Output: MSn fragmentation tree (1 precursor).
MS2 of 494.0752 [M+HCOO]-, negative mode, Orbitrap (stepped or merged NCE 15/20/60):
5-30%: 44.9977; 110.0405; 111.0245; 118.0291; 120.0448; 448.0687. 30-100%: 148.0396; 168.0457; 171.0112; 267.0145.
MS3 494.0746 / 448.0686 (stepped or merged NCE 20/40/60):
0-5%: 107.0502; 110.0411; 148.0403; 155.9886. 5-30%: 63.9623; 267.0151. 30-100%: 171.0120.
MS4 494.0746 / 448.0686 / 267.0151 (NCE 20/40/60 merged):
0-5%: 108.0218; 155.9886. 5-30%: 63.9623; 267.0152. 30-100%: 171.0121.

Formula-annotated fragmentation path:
C22H21FNO7S2-, minus CH2O2 gives C21H19FNO5S2-, minus C9H8FNO2 gives C12H11O3S2-
FORMULA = C21H20FNO5S2
SMILES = COc1ccc(S(=O)(=O)C(CNC(=O)COc2ccccc2F)c2cccs2)cc1
